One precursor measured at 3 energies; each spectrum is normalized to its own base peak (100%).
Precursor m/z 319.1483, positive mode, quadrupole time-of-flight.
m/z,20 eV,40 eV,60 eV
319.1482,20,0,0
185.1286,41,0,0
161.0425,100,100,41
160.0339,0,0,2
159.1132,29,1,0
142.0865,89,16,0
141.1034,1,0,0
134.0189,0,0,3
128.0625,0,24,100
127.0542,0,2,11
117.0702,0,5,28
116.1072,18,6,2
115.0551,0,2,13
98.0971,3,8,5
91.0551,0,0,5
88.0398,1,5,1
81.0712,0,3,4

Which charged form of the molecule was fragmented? [M+H]+. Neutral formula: C17H22N2O2S. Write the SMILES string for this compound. CC(NC(=O)N1CCCC(CO)C1)c1csc2ccccc12.
